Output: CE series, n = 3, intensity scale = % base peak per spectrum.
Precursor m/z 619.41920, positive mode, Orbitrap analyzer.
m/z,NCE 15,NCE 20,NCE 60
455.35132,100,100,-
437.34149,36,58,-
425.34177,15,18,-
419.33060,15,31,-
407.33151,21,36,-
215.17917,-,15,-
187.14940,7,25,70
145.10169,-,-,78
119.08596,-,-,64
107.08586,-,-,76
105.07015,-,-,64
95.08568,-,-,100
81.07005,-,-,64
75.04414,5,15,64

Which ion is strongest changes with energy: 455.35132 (C30H47O3+) at the low end, 95.08568 (C7H11+) at the high end.
Adduct: [M+H]+
Fragments: 455.35132 C30H47O3+, 437.34149 C30H45O2+, 425.34177 C29H45O2+, 419.33060 C30H43O+, 407.33151 C29H43O+, 215.17917 C16H23+, 187.14940 C14H19+, 145.10169 C11H13+
Formula: C36H58O8
Class: Lipids and lipid-like molecules / Prenol lipids
Np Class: Terpenoids > Triterpenoids
Smiles: CC1OC(OC2CCC3(C)C(CCC4(C)C3C=CC35OCC6(CCC(C)(C)CC63)C(O)CC45C)C2(C)CO)C(O)C(O)C1O
